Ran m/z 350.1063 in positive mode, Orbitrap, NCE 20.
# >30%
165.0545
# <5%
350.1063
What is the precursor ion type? [M+H]+. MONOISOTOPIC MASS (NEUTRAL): 349.0984. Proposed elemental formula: C17H19NO5S. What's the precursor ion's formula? C17H20NO5S+. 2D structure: CCOC(=O)c1sc(NC(=O)c2c(OC)cccc2OC)cc1C.
